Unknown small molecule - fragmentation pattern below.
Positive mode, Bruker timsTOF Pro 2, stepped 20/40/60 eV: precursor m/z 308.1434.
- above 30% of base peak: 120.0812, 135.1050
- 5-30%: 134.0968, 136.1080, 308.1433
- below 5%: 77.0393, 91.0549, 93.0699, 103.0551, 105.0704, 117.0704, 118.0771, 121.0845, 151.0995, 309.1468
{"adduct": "[M+H]+", "formula": "C15H21N3O2S", "smiles": "CCn1cc(S(=O)(=O)N(C)c2cc(C)ccc2C)nc1C"}
